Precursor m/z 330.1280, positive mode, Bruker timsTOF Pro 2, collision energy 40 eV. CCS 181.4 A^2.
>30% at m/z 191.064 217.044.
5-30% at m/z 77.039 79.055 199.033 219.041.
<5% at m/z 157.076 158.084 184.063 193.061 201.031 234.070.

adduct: [M+H]+
neutral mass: 329.1198
formula: C17H19N3O2S
smiles: Cc1cc(-c2ncccc2NC(=O)NC2C=CC(CO)C2)cs1
